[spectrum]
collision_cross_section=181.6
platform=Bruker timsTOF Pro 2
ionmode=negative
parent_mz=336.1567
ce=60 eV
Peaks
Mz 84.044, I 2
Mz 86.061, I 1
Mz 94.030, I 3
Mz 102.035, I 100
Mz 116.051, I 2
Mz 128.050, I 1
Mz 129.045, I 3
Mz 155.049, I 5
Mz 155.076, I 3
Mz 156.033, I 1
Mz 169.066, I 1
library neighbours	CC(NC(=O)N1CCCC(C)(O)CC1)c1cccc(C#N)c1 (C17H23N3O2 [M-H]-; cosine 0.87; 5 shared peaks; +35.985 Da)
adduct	[M+HCOO]-
formula	C15H21N3O3
smiles	COCC(C)(O)CNC(=O)NC(C)c1cccc(C#N)c1
